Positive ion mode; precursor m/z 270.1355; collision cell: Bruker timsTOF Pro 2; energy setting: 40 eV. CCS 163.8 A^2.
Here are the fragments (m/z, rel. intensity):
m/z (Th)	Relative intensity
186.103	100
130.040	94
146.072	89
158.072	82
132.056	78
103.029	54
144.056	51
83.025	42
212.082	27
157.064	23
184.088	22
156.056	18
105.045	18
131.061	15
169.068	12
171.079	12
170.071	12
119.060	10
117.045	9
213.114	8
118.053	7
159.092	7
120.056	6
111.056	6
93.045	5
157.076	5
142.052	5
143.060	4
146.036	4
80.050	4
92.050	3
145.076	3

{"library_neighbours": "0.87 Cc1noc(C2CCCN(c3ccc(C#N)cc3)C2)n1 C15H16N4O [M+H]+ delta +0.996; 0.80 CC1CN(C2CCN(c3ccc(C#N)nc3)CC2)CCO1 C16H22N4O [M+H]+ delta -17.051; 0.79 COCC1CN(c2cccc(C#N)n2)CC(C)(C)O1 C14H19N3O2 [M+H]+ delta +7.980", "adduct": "[M+H]+", "neutral_mass": "269.1277", "formula": "C14H15N5O", "fragments": "186.103 C11H12N3+, 158.072 C9H8N3+, 146.072 C8H8N3+, 132.056 C7H6N3+, 130.040 C7H4N3+", "smiles": "Cc1noc(C2CCCN(c3ccc(C#N)nc3)C2)n1"}
